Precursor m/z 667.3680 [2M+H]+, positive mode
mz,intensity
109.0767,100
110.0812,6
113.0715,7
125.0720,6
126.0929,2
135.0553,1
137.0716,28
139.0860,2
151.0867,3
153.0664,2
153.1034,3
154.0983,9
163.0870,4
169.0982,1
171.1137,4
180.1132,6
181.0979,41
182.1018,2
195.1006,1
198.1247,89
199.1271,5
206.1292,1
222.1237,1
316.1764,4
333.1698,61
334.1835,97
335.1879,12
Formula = C16H23N5O3
Fragments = 198.1247 C9H16N3O2+; 181.0979 C9H13N2O2+; 180.1132 C9H14N3O+; 154.0983 C7H12N3O+; 137.0716 C7H9N2O+; 125.0720 C6H9N2O+; 113.0715 C5H9N2O+; 109.0767 C6H9N2+
Smiles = O(c1cnn(CC)c1)C1COCC1NC(=O)Cc1c(C)n[nH]c1C
Instrument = Bruker timsTOF Pro 2
Collision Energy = 60 eV
Ccs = 250.5
